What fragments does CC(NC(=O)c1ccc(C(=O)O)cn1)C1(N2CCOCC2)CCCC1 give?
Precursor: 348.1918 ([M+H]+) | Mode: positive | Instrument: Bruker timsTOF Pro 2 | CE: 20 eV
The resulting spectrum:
88.0758, 36 [C4H10NO+]; 95.0857, 50 [C7H11+]; 150.0186, 2 [C7H4NO3+]; 167.0458, 94 [C7H7N2O3+]; 261.1239, 60 [C14H17N2O3+]; 348.1925, 100 [C18H26N3O4+]
Collision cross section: 183.6
